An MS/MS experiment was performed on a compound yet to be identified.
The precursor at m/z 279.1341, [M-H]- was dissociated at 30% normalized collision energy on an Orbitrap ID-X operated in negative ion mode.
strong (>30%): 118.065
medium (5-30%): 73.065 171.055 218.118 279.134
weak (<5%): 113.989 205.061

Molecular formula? C14H20N2O4. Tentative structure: C(C)(C)(C)OC(=O)Nc1ccc(C(N)CC(=O)O)cc1.
